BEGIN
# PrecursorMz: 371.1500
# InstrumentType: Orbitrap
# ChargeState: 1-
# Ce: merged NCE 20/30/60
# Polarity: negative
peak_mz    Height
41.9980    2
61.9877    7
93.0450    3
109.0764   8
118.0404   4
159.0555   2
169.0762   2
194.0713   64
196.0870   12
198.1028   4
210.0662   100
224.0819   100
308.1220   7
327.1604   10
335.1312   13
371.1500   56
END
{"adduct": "[M-H]-", "neutral_mass": "372.1586", "precursor_ion": "C22H19N4O2-", "fragments": "224.0819 C13H10N3O-, 210.0662 C12H8N3O-, 194.0713 C12H8N3-", "diagnostic_ions": "41.9980 = cyanate", "formula": "C22H20N4O2", "rdbe": "15", "groups": "amide; benzene ring; pyridine; imidazole", "smiles": "Cc1cccc(NC(=O)Cn2c(=O)n(-c3ccccc3)c3ncccc32)c1C"}
